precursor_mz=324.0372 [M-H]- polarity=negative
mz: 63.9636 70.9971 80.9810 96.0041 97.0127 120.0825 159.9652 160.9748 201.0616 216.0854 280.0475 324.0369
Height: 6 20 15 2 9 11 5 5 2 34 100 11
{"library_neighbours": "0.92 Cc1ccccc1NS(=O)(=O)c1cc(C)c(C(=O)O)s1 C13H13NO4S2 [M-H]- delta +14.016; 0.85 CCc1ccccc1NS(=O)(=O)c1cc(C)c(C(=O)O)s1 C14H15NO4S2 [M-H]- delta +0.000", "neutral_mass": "325.0442", "formula": "C14H15NO4S2", "fragments": "280.0475 C13H14NO2S2-; 120.0825 C8H10N-; 97.0127 C5H5S-; 80.9810 C4HS-; 63.9636 O2S-", "smiles": "Cc1ccc(NS(=O)(=O)c2cc(C)c(C(=O)O)s2)c(C)c1", "name": "5-[(2,4-dimethylphenyl)sulfamoyl]-3-methylthiophene-2-carboxylic acid", "instrument": "Bruker timsTOF Pro 2", "collision_energy": "stepped 20/40/60 eV", "ccs": "171.9"}
